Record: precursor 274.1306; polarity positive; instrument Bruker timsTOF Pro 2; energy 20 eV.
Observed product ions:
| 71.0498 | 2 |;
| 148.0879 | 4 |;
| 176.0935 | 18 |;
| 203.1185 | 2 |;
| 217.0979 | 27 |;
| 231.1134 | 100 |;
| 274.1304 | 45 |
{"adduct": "[M+H]+", "neutral_mass": "273.1226", "fragments": "176.0935 C8H10N5+", "formula": "C13H15N5O2", "rdbe": "9", "groups": "amide; benzene ring", "smiles": "Cn1nnnc1-c1cccc(NC(=O)C2CCCO2)c1"}
